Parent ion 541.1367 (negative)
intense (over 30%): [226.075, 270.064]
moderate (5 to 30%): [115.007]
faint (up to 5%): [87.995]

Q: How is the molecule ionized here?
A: [2M-H]-
Q: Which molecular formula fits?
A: C11H14ClN3O3
Q: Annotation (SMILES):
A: Cn1ncc(Cl)c1C(=O)N1CCCC(C(=O)O)C1
Q: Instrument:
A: Bruker timsTOF Pro 2
Q: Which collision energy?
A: 40 eV
Q: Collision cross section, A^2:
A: 218.4
